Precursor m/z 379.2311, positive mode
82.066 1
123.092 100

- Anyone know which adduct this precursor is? [M+H]+
- Monoisotopic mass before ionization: 378.2231
- What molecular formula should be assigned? C20H28F2N4O
- What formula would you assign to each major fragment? 123.092 C7H11N2+
- Best-matching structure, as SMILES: Cc1nn(C)c(C)c1CC(C)C(=O)NCC(c1c(F)cccc1F)N(C)C
- Proposed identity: N-[2-(2,6-difluorophenyl)-2-(dimethylamino)ethyl]-2-methyl-3-(1,3,5-trimethyl-1H-pyrazol-4-yl)propanamide
- Which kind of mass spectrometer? Bruker timsTOF Pro 2
- Which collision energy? 60 eV
- Collision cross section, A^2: 182.5
